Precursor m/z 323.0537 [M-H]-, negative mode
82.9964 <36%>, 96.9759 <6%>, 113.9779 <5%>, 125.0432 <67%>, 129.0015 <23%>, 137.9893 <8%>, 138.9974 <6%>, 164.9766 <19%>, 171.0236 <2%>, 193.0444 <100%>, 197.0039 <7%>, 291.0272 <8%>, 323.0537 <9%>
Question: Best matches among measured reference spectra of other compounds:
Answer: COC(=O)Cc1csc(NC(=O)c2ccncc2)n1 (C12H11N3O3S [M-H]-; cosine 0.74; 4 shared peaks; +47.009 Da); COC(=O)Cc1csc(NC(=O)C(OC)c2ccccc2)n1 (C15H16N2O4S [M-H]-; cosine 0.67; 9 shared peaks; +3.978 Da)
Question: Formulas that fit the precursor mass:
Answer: C14H16N2O3S2 (+2.3 ppm), C12H13N4O5P (-4.3 ppm), C7H16F3N4O3PS (-7.1 ppm); 94 CHNOPSFCl formulas within 10 ppm
Question: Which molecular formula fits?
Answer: C14H16N2O3S2
Question: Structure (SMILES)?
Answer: COC(=O)Cc1csc(NC(=O)c2sccc2C(C)C)n1
Question: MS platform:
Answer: Bruker timsTOF Pro 2
Question: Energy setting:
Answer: 40 eV
Question: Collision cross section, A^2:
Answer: 180.4
